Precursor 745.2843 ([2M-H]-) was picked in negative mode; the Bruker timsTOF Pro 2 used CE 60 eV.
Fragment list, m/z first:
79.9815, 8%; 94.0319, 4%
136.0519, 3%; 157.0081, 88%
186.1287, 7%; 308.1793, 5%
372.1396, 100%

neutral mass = 373.1460
formula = C19H23N3O3S
fragments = 186.1287 C13H16N-; 157.0081 C5H5N2O2S-; 79.9815 H2NO2S-
smiles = C(=O)(NC1CC(C)(C)CCc2ccccc21)c1ccnc(S(N)(=O)=O)c1
